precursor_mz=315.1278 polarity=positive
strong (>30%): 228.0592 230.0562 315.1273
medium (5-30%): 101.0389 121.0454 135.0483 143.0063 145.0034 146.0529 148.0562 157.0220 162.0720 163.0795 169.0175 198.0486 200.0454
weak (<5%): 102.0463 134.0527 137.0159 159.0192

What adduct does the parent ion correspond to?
[M+H]+
Composition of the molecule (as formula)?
C15H20ClFN2O2
Give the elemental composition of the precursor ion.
C15H21ClFN2O2+
What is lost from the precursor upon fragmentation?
C4H9NO (morpholine) to 228.0592
Putative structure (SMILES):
CCNC(=O)CCN1CCOC(c2ccc(F)c(Cl)c2)C1
Instrument:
Bruker timsTOF Pro 2
Energy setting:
20/40/60 eV combined
CCS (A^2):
177.9
